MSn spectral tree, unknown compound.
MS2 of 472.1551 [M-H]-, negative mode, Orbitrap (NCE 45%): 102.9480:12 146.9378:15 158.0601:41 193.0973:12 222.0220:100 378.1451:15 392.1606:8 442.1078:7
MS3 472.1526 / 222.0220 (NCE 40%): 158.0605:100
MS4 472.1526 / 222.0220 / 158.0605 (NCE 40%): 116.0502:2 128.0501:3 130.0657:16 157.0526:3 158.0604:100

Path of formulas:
C23H26N3O6S-, minus C13H18N2O3 gives C10H8NO3S-, minus O2S gives C10H8NO-
Question: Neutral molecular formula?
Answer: C23H27N3O6S
Question: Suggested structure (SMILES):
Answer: CCN(CC)C(=O)c1cc(NS(=O)(=O)c2ccc3[nH]c(=O)cc(C)c3c2)c(OC)c(OC)c1
